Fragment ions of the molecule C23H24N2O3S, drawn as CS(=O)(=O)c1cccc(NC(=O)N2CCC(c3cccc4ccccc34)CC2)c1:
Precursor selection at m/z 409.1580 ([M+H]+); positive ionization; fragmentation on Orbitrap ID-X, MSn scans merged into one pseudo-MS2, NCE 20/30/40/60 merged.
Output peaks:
>30%: m/z 212.143, 84.081
5-30%: m/z 409.158, 56.049, 141.070, 55.054, 167.085, 238.123, 281.095, 153.070, 195.117, 165.070, 67.054, 210.092, 115.054
<5%: m/z 42.034
